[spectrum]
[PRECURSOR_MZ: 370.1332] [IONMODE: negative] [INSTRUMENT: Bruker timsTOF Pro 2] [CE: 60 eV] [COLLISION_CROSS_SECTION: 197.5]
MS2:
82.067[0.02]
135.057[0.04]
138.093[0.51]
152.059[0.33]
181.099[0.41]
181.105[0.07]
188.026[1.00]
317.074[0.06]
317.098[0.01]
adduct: [M-H]-
neutral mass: 371.1401
candidate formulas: C20H22ClN3O2 (+1.1 ppm), C18H26FNO2S2 (+4.2 ppm), C16H28Cl2FNO3 (-6.9 ppm); 78 CHNOPSFCl formulas within 10 ppm
formula: C20H22ClN3O2
fragments: 181.099 C9H13N2O2-, 138.093 C8H12NO-, 135.057 C7H7N2O-
smiles: CCNC(=O)C1(NC(=O)c2cncc(-c3ccc(Cl)cc3)c2)CCCC1
